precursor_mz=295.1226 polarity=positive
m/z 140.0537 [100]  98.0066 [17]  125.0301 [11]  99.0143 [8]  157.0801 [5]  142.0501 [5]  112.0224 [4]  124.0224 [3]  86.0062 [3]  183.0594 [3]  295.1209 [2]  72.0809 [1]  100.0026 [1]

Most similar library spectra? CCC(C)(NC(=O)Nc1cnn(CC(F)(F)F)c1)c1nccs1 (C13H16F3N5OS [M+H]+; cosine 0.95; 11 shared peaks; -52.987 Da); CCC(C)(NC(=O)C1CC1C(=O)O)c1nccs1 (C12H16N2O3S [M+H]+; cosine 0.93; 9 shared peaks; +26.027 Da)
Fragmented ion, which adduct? [M+H]+
Formula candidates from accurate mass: C13H18N4O2S (+0.9 ppm), C21H14N2 (-1.3 ppm), C12H20ClF5 (-7.0 ppm), C6H18F3N6O2P (-9.4 ppm); 30 CHNOPSFCl formulas within 10 ppm
Formula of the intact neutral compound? C13H18N4O2S
SMILES: CCC(C)(NC(=O)Nc1c(C)noc1C)c1nccs1
Which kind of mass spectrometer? Bruker timsTOF Pro 2
CE: 20/40/60 eV combined
Collision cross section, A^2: 164.4
